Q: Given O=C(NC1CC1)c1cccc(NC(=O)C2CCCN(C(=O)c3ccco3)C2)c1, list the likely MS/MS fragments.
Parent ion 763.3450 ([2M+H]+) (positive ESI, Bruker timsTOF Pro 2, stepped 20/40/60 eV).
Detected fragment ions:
(95.0130 0.031)
(178.0868 0.028)
(206.0818 0.329)
(325.1185 0.431)
(382.1767 1.000)
